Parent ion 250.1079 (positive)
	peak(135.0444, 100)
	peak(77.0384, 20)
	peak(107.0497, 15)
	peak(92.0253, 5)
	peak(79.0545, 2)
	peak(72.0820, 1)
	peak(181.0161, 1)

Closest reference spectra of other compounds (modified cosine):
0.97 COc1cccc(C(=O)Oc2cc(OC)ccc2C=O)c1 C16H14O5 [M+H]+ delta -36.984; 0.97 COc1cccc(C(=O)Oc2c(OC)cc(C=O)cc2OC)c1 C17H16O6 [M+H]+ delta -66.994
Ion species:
[M+H]+
Formula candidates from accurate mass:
C13H15NO4 (+2.1 ppm), C14H11N5 (-3.3 ppm), C7H16N5O3P (+6.2 ppm), C8H15F4NO3 (+7.3 ppm); 10 CHNOPSFCl formulas within 10 ppm
Write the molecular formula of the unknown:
C13H15NO4
Connectivity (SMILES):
COc1ccc(C(=O)N(CC(=O)O)C2CC2)cc1
Instrument:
Bruker timsTOF Pro 2
Energy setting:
20/40/60 eV combined
Collision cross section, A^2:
152.1
